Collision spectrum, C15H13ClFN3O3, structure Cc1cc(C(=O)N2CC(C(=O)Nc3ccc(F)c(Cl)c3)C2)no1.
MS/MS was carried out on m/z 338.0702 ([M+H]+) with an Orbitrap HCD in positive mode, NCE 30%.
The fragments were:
{"data": [[230.0387, 20], [212.0274, 425, "C10H8ClFNO+"], [200.0273, 115, "C9H8ClFNO+"], [193.0607, 26, "C9H9N2O3+"], [184.0323, 67, "C9H8ClFN+"], [182.0169, 59, "C9H6ClFN+"], [177.0586, 74], [171.9962, 51, "C7H4ClFNO+"], [170.0168, 67, "C8H6ClFN+"], [158.0167, 1000, "C7H6ClFN+"], [149.0634, 20, "C9H8FN+"], [144.0011, 47, "C6H4ClFN+"], [139.0502, 139, "C6H7N2O2+"], [128.0341, 219], [127.0502, 45, "C5H7N2O2+"], [110.0238, 21, "C5H4NO2+"], [96.0443, 69, "C5H6NO+"], [56.0131, 27, "C2H2NO+"], [55.0178, 301, "C3H3O+"], [54.0338, 43, "C3H4N+"]]}
